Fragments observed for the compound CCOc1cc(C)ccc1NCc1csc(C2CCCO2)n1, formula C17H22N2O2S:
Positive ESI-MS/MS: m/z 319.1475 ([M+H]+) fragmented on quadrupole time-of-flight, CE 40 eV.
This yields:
-----
(71.0495 100) (C4H7O+)
(94.0655 8) (C6H8N+)
(122.0605 55) (C7H8NO+)
(136.0766 2) (C8H10NO+)
(150.0367 3) (C8H8NS+)
(151.0998 33) (C9H13NO+)
(159.0676 3)
(160.0759 6)
(164.1066 3) (C10H14NO+)
(168.0483 24) (C8H10NOS+)
(188.1067 4)
(290.1082 2) (C15H18N2O2S+)
-----
